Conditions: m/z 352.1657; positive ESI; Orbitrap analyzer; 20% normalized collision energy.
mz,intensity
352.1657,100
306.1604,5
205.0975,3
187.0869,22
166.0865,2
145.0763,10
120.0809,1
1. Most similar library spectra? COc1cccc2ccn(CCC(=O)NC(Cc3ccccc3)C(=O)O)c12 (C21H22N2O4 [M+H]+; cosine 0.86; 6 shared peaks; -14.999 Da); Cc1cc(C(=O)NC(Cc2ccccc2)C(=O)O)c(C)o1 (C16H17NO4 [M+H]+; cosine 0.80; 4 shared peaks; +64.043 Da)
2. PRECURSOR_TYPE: [M+H]+
3. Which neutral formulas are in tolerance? C20H21N3O3 (+0.4 ppm), C12H22F5N3O3 (+0.8 ppm), C10H19F2N9O3 (+1.5 ppm), C15H24F3N3OS (-2.3 ppm), C18H26NO4P (-4.3 ppm); 27 CHNOPSFCl formulas within 5 ppm
4. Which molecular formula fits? C20H21N3O3
5. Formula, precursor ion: C20H22N3O3+
6. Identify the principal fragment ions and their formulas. 306.1604 C19H20N3O+, 187.0869 C11H11N2O+, 145.0763 C9H9N2+
7. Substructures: carboxylic acid, amide, benzene ring, imidazole
8. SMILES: Cn1cnc2cc(CCC(=O)NC(Cc3ccccc3)C(=O)O)ccc21
